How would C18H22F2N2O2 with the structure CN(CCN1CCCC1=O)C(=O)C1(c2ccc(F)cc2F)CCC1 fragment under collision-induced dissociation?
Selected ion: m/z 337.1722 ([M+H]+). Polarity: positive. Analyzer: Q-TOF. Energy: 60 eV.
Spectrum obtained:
99.023, 3; 112.076, 9 C6H10NO+; 119.030, 11; 125.108, 18 C7H13N2+; 127.036, 100 C7H5F2+; 139.036, 31 C8H5F2+; 146.053, 2 C10H7F+; 147.036, 3; 147.061, 4 C10H8F+; 152.044, 6 C9H6F2+; 165.052, 2 C10H7F2+; 167.067, 10 C10H9F2+
CCS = 175.7
